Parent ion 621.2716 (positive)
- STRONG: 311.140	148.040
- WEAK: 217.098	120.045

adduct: [2M+H]+
formula: C18H18N2O3
fragments: 311.140 C18H19N2O3+; 148.040 C8H6NO2+
name: 3-(3-phenoxypyrrolidine-1-carbonyl)benzamide
smiles: NC(=O)c1cccc(C(=O)N2CCC(Oc3ccccc3)C2)c1
instrument: Bruker timsTOF Pro 2
collision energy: 20/40/60 eV combined
ccs: 247.3
